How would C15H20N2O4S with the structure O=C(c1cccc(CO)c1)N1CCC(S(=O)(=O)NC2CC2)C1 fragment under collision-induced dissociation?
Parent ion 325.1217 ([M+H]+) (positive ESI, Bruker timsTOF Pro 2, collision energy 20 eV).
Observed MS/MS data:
m/z intensité
135.045 100
325.122 27
119.050 14
307.111 10
174.092 3
CCS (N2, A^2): 174.5
